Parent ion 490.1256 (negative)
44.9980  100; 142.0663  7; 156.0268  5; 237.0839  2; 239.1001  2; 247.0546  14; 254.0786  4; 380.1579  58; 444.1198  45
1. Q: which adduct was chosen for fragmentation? [M+HCOO]-
2. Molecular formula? C22H21F2N3O3S
3. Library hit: (3,5-DIFLUOROPHENYL)[4-(4-METHYL-1,1-DIOXIDO-5-PHENYL-3-ISOTHIAZOLYL)-1,4-DIAZEPAN-1-YL]METHANONE
4. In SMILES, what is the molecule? CC1=C(c2ccccc2)S(=O)(=O)N=C1N1CCCN(C(=O)c2cc(F)cc(F)c2)CC1
5. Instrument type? Orbitrap ID-X
6. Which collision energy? 20% (normalized)
